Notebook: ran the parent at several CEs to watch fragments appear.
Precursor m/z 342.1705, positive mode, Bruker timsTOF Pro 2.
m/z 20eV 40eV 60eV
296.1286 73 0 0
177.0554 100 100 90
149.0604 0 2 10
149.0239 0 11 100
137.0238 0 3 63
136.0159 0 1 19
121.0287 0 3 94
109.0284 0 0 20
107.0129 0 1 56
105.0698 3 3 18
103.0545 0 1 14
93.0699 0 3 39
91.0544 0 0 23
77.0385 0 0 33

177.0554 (C10H9O3+) rules the low-energy spectrum, and 149.0239 (C8H5O3+) rules the high-energy one.
Q: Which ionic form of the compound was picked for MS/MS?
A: [M+H]+
Q: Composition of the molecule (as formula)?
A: C20H23NO4
Q: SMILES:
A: CCOCc1ccccc1CNC(=O)c1ccc2c(c1)OCCCO2
